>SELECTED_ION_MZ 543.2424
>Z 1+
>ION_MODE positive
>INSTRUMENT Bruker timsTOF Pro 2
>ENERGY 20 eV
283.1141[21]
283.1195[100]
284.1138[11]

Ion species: [2M+Na]+. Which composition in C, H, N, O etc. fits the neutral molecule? C13H16N4O2.
